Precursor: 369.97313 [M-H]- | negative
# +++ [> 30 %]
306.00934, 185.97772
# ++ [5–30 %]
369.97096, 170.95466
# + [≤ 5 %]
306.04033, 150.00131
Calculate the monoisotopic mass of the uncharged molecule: 370.9801. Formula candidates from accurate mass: C13H10ClN3O4S2 (+0.8 ppm), C9H13Cl2F2NO6S (-1.2 ppm), C10H14Cl2F3NO2S2 (+2.4 ppm); 72 CHNOPSFCl formulas within 5 ppm. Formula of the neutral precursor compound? C13H10ClN3O4S2. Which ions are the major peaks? 185.97772 C7H5ClNOS-. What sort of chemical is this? Amino acids, peptides, and analogues. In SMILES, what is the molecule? CN1C(C(=O)Nc2ccccn2)=C(O)c2sc(Cl)cc2S1(=O)=O. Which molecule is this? Lornoxicam. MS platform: Orbitrap ID-X. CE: 15% (normalized).
